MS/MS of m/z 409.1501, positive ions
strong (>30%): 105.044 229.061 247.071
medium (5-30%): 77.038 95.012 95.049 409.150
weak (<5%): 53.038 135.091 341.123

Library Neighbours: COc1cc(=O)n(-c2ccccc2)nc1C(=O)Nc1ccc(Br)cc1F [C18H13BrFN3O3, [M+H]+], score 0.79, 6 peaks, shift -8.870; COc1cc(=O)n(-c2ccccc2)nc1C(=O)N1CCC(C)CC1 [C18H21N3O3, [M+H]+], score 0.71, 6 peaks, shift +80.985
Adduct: [M+H]+
Neutral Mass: 408.1434
Formula: C21H20N4O5
Diagnostic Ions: 77.038 = phenyl
Groups: amide, methoxy, benzene ring, piperazine, furan
Smiles: COc1cc(=O)n(-c2ccccc2)nc1C(=O)N1CCN(C(=O)c2ccco2)CC1
Instrument: Orbitrap ID-X
Collision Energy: NCE 30%
